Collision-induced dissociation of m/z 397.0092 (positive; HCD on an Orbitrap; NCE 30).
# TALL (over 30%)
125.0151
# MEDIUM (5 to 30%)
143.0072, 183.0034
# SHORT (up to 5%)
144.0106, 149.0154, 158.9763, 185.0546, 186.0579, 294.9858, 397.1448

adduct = [M+H]+
fragments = 183.0034 C9H8ClS+; 125.0151 C7H6Cl+
diagnostic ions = 125.0151 = chlorobenzyl
formula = C18H15Cl3N2S
class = Benzene and substituted derivatives / Halobenzenes
smiles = c1(Cl)ccc(CSC(Cn2ccnc2)c2ccc(Cl)cc2Cl)cc1
